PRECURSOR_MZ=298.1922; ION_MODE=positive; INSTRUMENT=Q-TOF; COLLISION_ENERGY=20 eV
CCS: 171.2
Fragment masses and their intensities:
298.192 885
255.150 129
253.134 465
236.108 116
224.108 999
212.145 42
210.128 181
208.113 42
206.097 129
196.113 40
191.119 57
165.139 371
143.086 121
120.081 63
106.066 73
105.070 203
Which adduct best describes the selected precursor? [M+H]+
Peak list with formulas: 255.150 C16H19N2O+, 253.134 C16H17N2O+, 224.108 C15H14NO+, 165.139 C10H17N2+, 105.070 C8H9+
Formula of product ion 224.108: C15H14NO+
Neutral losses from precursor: C2H7N (dimethylamine or ethylamine) to 253.134
Molecular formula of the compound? C18H23N3O
Which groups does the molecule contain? amide, tertiary amine, benzene ring
Structure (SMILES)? CN(C)Cc1cccc(CNC(=O)c2[nH]ccc2C2CC2)c1
